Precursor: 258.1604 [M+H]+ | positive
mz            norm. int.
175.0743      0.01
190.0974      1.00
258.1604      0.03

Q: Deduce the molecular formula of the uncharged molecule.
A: C15H19N3O
Q: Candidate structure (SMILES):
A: COc1ccc(-c2nc(C)nn2C2CCCC2)cc1
Q: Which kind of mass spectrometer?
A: Orbitrap ID-X
Q: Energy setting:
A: NCE 30%
